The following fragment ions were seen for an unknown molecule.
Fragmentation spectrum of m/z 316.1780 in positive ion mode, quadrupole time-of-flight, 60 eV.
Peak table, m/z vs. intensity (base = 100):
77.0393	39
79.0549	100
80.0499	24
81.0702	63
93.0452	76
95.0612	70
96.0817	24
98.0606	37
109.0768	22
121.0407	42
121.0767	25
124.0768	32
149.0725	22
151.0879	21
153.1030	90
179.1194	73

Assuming [M+H]+, subtracting the adduct gives 316.1780 - 1.0073 = 315.1707 Da for the neutral.
Within 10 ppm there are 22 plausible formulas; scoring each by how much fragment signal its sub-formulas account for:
C13H22FN5O3 +0.2 ppm, 100%
C14H26N3O3P -1.4 ppm, 100%
C16H21N5O2 +3.8 ppm, 100%
C11H22ClN9 +6.5 ppm, 96%
C13H25N5O2S -6.9 ppm, 100%
Candidate C16H21N5O2 preferred (+3.8 ppm, RDBE 9); candidates such as C13H22FN5O3 achieve the same coverage only with more heteroatom kinds.
Observed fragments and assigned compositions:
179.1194 C10H15N2O+, loss of C6H7N3O
153.1030 C8H13N2O+, loss of C8H9N3O
95.0612 C5H7N2+, loss of C11H15N3O2
93.0452 C5H5N2+, loss of C11H17N3O2
79.0549 C6H7+, loss of C10H15N5O2
Top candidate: 3-[(2S,3S)-3-(5-ethyl-1,3,4-oxadiazol-2-yl)-2-methylpiperidine-1-carbonyl]-6-methylpyridazine, C16H21N5O2, SMILES CCc1nnc(C2CCCN(C(=O)c3ccc(C)nn3)C2C)o1
Configuration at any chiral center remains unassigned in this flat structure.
